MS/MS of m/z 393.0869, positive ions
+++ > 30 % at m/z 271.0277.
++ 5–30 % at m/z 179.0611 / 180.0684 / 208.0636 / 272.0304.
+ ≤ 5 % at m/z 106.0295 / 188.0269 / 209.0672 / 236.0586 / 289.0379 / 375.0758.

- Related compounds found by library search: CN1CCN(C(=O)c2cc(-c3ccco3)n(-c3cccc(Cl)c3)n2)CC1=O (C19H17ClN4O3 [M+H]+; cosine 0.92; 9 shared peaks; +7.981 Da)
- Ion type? [M+H]+
- Molecular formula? C19H13ClN6O2
- Which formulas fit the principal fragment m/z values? 375.0758 C19H12ClN6O+; 271.0277 C14H8ClN2O2+; 180.0684 C12H8N2+; 179.0611 C12H7N2+
- SMILES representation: Cc1n[nH]c(NC(=O)c2cc(-c3ccco3)n(-c3cccc(Cl)c3)n2)c1C#N
- MS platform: Bruker timsTOF Pro 2
- CE: 40 eV
- Collision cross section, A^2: 197.2
